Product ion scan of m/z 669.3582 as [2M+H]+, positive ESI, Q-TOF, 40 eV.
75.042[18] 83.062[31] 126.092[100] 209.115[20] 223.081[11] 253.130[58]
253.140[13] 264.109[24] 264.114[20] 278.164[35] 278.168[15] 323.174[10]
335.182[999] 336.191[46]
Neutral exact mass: 334.1753
Anyone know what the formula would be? C15H22N6O3
Peak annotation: 335.182 C15H23N6O3+, 253.130 C11H17N4O3+, 126.092 C7H12NO+
IHD? 8
Structure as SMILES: CCN1CCOC(CNC(=O)c2nonc2C)C1c1cncn1C
